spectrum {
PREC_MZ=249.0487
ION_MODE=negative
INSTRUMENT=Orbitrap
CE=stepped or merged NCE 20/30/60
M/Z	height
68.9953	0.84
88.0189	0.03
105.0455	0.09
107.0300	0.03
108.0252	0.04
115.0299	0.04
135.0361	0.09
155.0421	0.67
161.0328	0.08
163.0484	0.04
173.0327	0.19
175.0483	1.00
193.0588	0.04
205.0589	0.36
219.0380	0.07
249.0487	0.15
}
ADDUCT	[M-H]-
NEUTRAL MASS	250.0565
PRECURSOR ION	C9H8F3N2O3-
FRAGMENTS	219.0380 C8H6F3N2O2-, 205.0589 C8H8F3N2O-, 175.0483 C7H6F3N2-, 173.0327 C7H4F3N2-, 161.0328 C6H4F3N2-, 155.0421 C7H5F2N2-, 105.0455 C6H5N2-, 68.9953 CF3-
NEUTRAL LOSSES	CH2O (formaldehyde) to 219.0380; CO2 (carbon dioxide) to 205.0589
FORMULA	C9H9F3N2O3
RDBE	5
GROUPS	carboxylic acid; pyrazole; trifluoromethyl
SMILES	O=C(O)Cn1nc(C(F)(F)F)c2c1CCOC2
